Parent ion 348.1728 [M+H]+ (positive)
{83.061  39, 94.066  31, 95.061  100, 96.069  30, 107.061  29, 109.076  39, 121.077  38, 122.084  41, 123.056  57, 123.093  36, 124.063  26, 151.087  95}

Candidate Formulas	C18H22FN3O3 (+2.9 ppm), C10H21N9O5 (-3.0 ppm), C12H24F3N3O5 (-3.7 ppm), C18H22F5N (-4.9 ppm); 52 CHNOPSFCl formulas within 10 ppm
Formula	C18H22FN3O3
Fragments	151.087 C8H11N2O+; 123.056 C6H7N2O+; 122.084 C7H10N2+; 109.076 C6H9N2+; 83.061 C4H7N2+
Rdbe	9
Smiles	CC(CNC(=O)C1CCOC1c1ccnn1C)Oc1cccc(F)c1
Name	(2R,3R)-N-[2-(3-fluorophenoxy)propyl]-2-(1-methyl-1H-pyrazol-5-yl)oxolane-3-carboxamide
Instrument	Bruker timsTOF Pro 2
Collision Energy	60 eV
Ccs	173.4
